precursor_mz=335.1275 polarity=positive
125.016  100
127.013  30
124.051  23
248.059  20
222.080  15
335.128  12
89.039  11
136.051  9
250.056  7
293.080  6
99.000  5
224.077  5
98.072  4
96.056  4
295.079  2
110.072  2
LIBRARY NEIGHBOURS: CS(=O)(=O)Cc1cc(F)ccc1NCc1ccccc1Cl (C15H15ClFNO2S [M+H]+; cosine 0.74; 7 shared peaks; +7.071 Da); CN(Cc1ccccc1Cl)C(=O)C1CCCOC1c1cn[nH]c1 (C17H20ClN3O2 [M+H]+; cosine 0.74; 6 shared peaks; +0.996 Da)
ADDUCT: [M+H]+
CANDIDATE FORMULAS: C8H21Cl2FN8O (+0.8 ppm), C16H19ClN4O2 (+1.7 ppm), C13H20ClFN4O3 (-1.7 ppm), C14H24ClN2O3P (-3.2 ppm); 76 CHNOPSFCl formulas within 10 ppm
FORMULA: C16H19ClN4O2
PRECURSOR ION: C16H20ClN4O2+
SMILES: CC(C)N(Cc1cccc(Cl)c1)C(=O)C(=O)Nc1ccn(C)n1
NAME: N'-[(3-chlorophenyl)methyl]-N-(1-methyl-1H-pyrazol-3-yl)-N'-(propan-2-yl)ethanediamide
INSTRUMENT: Bruker timsTOF Pro 2
COLLISION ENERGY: 20/40/60 eV combined
CCS: 179.6
